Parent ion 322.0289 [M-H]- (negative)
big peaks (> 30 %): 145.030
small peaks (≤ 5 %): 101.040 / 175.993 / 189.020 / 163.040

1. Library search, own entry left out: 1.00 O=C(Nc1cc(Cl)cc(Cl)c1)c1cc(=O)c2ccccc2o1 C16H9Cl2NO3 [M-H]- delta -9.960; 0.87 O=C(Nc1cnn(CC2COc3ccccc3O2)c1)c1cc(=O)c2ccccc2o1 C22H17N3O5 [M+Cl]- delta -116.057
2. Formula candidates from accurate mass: C16H9N3O3S (-0.9 ppm), C12H13F3NO2PS (+1.6 ppm), C10H11ClF5NO3 (+4.4 ppm), C7H18ClN3O5S2 (-4.5 ppm), C9H11F5NO4P (+4.9 ppm); 45 CHNOPSFCl formulas within 5 ppm
3. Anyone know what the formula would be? C16H9N3O3S
4. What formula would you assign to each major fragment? 145.030 C9H5O2-, 101.040 C8H5-
5. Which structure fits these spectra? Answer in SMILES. O=C(Nc1ccc2nsnc2c1)c1coc2ccccc2c1=O
6. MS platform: Orbitrap ID-X
7. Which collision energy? 45% (normalized)
